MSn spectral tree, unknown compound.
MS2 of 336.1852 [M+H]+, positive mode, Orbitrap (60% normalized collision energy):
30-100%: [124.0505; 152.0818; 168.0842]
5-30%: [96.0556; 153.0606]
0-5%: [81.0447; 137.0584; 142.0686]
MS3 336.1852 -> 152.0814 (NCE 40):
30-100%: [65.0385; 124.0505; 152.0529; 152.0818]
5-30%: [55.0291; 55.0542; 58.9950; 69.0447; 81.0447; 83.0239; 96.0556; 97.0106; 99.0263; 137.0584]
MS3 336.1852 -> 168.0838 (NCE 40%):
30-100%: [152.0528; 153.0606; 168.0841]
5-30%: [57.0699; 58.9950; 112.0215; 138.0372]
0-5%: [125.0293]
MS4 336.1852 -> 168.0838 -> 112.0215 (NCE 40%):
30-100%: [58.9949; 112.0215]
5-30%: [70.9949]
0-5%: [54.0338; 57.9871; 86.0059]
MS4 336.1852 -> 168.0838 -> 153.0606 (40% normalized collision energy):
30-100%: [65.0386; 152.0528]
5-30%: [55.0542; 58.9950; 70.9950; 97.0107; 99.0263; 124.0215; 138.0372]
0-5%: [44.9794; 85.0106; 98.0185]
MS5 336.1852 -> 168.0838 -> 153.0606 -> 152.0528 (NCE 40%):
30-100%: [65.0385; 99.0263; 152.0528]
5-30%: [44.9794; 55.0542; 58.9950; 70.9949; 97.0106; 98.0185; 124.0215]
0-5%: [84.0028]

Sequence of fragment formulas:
C16H26N5OS+ -(C9H16N2S)-> C7H10N3O+
C16H26N5OS+ -(C7H12N4O)-> C9H14NS+ -(C4H8)-> C5H6NS+
C16H26N5OS+ -(C7H12N4O)-> C9H14NS+ -(CH3)-> C8H11NS+ -(H)-> C8H10NS+
{"formula": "C16H25N5OS", "smiles": "CCc1cc(NC(=O)NC(C)c2nc(C(C)(C)C)cs2)n(C)n1", "name": "1-[1-(4-tert-butyl-1,3-thiazol-2-yl)ethyl]-3-(3-ethyl-1-methyl-1H-pyrazol-5-yl)urea"}
